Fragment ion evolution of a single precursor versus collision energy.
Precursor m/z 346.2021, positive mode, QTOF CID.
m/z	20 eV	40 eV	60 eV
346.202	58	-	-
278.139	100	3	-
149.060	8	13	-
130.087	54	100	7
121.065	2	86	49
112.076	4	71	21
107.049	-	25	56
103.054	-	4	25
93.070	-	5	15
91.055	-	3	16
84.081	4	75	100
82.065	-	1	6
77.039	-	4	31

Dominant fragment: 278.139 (C15H20NO4+) at low energy, 84.081 (C5H10N+) at high energy.
Which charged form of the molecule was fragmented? [M+H]+
Which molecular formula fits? C20H27NO4
Proposed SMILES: CC1(C(=O)O)CCN(C(=O)CCc2cccc(OC3CCCC3)c2)C1
Chemical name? 1-{3-[3-(cyclopentyloxy)phenyl]propanoyl}-3-methylpyrrolidine-3-carboxylic acid
